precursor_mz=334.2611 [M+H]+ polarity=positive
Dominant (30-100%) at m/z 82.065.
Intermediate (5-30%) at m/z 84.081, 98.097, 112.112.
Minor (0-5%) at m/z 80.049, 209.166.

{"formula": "C18H31N5O", "smiles": "CC(C)Cn1cnnc1C1CCCN1CC(=O)N1CCCCC1C", "instrument": "Bruker timsTOF Pro 2", "collision_energy": "60 eV", "ccs": "185.1"}
